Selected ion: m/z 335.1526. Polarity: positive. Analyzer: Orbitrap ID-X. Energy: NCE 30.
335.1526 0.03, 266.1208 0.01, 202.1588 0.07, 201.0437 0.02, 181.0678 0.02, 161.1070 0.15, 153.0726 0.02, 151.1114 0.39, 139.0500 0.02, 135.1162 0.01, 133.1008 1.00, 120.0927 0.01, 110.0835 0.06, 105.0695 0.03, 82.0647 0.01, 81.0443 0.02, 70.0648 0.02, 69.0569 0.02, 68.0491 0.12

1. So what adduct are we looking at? [M+H]+
2. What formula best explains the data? C16H22N4O2S
3. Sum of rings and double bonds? 8
4. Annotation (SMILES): Cc1cc(C)c(C)c(S(=O)(=O)N2CCC(n3ccnn3)C2)c1C
